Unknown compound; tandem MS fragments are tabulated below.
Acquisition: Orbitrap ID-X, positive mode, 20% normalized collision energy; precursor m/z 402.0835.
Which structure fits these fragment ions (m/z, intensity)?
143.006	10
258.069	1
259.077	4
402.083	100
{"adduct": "[M+H]+", "neutral_mass": "401.0765", "precursor_ion": "C20H18ClFN3OS+", "fragments": "259.077 C13H13N3OS+, 143.006 C7H5ClF+", "formula": "C20H17ClFN3OS", "rdbe": "13", "groups": "thioether, benzene ring, pyridine, pyrimidine, aryl fluoride, aryl chloride", "smiles": "O=c1nc(SCc2c(F)cccc2Cl)c2c(n1Cc1ccccn1)CCC2"}
